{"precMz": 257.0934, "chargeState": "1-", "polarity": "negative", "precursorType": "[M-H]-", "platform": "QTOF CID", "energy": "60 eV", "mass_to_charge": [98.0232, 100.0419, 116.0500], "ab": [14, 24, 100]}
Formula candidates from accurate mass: C14H14N2O3 (+0.9 ppm), C7H14N8OS (-1.7 ppm), C8H15N6O2P (+4.9 ppm); 25 CHNOPSFCl formulas within 10 ppm. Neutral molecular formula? C14H14N2O3. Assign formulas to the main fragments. 116.0500 C8H6N-; 100.0419 C4H6NO2-; 98.0232 C4H4NO2-. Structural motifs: carboxylic acid, amide, benzene ring, indole. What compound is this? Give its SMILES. O=C(O)C1CN(C(=O)Cn2ccc3ccccc32)C1. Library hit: 1-[2-(1H-indol-1-yl)acetyl]azetidine-3-carboxylic acid.
